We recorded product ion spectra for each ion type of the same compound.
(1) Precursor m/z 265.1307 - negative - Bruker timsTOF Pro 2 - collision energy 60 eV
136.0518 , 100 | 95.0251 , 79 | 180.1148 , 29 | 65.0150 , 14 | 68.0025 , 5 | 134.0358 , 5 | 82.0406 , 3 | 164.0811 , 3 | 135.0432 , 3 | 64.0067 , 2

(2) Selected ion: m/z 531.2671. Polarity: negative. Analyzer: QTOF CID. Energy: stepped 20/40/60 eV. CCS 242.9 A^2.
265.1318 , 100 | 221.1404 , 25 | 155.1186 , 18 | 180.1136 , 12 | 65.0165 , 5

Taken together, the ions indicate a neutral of 266.1380 from 265.1307 as [M-H]-; 266.1372 from 531.2671 as [2M-H]-.
formula	C12H18N4O3
fragments	from the [2M-H]- precursor, 265.1318 C12H17N4O3-, 221.1404 C11H17N4O-, 180.1136 C9H14N3O-, 155.1186 C8H15N2O-
smiles	C(=O)(O)c1cc(NC(=O)C2CCN(C)C2CC)n[nH]1
name	rac-3-[(2R,3S)-2-ethyl-1-methylpyrrolidine-3-amido]-1H-pyrazole-5-carboxylic acid
